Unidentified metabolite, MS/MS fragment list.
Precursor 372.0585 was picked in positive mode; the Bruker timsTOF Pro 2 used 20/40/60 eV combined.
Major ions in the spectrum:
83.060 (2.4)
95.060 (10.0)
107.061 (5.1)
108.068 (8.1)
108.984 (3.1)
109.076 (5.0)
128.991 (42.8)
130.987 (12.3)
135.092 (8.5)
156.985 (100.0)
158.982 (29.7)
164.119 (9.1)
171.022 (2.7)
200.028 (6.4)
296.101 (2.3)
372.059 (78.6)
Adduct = [M+H]+
Formula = C15H15ClFN3O3S
Smiles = Cn1cc(C2CS(=O)(=O)CCN2C(=O)c2cc(F)cc(Cl)c2)cn1
